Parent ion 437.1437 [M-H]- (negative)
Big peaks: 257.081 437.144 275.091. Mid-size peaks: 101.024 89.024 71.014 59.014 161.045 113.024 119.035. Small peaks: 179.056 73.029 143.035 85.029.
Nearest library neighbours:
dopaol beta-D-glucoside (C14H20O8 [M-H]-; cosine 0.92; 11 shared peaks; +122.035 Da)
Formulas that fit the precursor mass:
C13H29F2N4O6PS (-0.8 ppm), C21H26O10 (-3.7 ppm), C11H29ClFN8O3PS (+3.7 ppm), C19H29Cl2FN2O4 (+4.9 ppm); 126 CHNOPSFCl formulas within 5 ppm
Anyone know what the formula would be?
C21H26O10
Q: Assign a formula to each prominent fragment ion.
275.091 C15H15O5-; 257.081 C15H13O4-; 101.024 C4H5O3-; 89.024 C3H5O3-; 71.014 C3H3O2-
Which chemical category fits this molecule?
Organoheterocyclic compounds > Benzopyrans > 1-benzopyrans
Compound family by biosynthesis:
Polyketides / Chromanes / Chromones
Proposed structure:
c1(O)c2c(cc3oc(C)cc(=O)c13)OC(C(C)(C)OC1OC(CO)C(O)C(O)C1O)C2
Compound:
Monnieriside g
Which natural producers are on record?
Cnidium monnieri
Instrument:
Orbitrap ID-X
Collision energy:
20% (normalized)
